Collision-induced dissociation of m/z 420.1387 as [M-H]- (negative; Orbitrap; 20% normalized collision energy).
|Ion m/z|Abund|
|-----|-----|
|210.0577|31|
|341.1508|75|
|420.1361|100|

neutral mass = 421.1460
formula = C23H23N3O3S
smiles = CS(=O)(=O)N1CCCc2cc(C(=O)Nc3ccc(Cc4ccncc4)cc3)ccc21
